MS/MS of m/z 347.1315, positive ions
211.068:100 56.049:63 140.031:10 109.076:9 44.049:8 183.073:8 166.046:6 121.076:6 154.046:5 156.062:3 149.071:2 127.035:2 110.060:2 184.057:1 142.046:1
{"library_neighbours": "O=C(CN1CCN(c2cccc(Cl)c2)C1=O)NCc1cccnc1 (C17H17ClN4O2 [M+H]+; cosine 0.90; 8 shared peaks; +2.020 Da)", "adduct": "[M+H]+", "formula": "C17H16F2N4O2", "fragments": "211.068 C10H9F2N2O+; 183.073 C9H9F2N2+; 166.046 C9H6F2N+; 140.031 C7H4F2N+; 121.076 C7H9N2+; 109.076 C6H9N2+; 56.049 C3H6N+; 44.049 C2H6N+", "groups": "amide, urea, benzene ring, pyridine, aryl fluoride", "smiles": "Cc1ccnc(NC(=O)CN2CCN(c3ccc(F)c(F)c3)C2=O)c1", "instrument": "Orbitrap ID-X", "collision_energy": "NCE 60"}
